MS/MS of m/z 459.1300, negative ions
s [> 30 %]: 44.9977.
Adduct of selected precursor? [M+HCOO]-. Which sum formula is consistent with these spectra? C22H22O8. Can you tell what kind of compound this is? Lignans, neolignans and related compounds > Lignan lactones > Podophyllotoxins. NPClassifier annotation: Shikimates and Phenylpropanoids > Lignans > Arylnaphthalene and aryltetralin lignans. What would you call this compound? podophyllotoxin. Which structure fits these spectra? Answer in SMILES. COc1cc(C2c3cc4c(cc3C(O)C3COC(=O)C23)OCO4)cc(OC)c1OC. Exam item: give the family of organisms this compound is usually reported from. Berberidaceae. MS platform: Orbitrap ID-X. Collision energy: 20% (normalized).
